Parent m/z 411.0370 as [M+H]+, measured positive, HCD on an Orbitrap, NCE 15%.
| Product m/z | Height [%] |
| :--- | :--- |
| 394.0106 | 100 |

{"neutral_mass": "410.0300", "formula": "C17H19BrN2O3S", "fragments": "394.0106 C17H17BrNO3S+", "smiles": "CCCC1CCc2c(sc(NC(=O)c3ccc(Br)o3)c2C(N)=O)C1"}
